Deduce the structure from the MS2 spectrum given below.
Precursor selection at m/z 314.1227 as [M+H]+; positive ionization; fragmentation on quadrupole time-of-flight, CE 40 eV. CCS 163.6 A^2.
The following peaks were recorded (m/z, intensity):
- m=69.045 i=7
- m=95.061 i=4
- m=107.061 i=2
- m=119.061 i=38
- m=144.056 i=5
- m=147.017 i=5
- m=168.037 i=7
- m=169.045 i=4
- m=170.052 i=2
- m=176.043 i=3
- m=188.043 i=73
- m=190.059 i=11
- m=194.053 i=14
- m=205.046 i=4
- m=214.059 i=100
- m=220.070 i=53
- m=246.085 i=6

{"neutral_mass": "313.1150", "fragments": "220.070 C8H9F3N3O+; 214.059 C9H7F3N3+; 194.053 C9H6F2N3+; 188.043 C7H5F3N3+; 119.061 C7H7N2+", "formula": "C13H14F3N5O", "groups": "methoxy, pyrrolidine, imidazole, pyrimidine, trifluoromethyl", "smiles": "COC1CC(c2ncc[nH]2)N(c2nccc(C(F)(F)F)n2)C1", "name": "2-[(4R)-2-(1H-imidazol-2-yl)-4-methoxypyrrolidin-1-yl]-4-(trifluoromethyl)pyrimidine"}
